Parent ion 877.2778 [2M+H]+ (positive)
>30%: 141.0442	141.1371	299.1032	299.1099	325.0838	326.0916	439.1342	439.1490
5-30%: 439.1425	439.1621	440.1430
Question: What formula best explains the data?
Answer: C19H24Cl2N6O2
Question: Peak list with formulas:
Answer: 141.1371 C8H17N2+
Question: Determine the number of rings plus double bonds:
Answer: 10
Question: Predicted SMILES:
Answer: C1N(C(=O)NCc2n[nH]c(=O)[nH]2)CCCC12CCN(Cc1ccc(Cl)c(Cl)c1)C2
Question: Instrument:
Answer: Bruker timsTOF Pro 2
Question: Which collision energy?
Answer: 60 eV
Question: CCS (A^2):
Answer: 268.3
